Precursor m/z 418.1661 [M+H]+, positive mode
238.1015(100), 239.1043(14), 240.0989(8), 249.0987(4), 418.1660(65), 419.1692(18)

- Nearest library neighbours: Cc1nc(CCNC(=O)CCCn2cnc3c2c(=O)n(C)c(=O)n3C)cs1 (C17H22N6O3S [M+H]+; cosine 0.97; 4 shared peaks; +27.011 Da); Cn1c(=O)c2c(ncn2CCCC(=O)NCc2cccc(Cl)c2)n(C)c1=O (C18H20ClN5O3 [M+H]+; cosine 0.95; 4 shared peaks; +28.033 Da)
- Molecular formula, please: C18H23N7O3S
- PRECURSOR_FORMULA: C18H24N7O3S+
- Fragmentation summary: 249.0987 C11H13N4O3+, 238.1015 C11H16N3OS+
- What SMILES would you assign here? Cn1c(=O)c2c(ncn2CCCC(=O)N2CCN(c3nccs3)CC2)n(C)c1=O
- MS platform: Bruker timsTOF Pro 2
- Energy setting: 20 eV
- CCS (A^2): 182.4
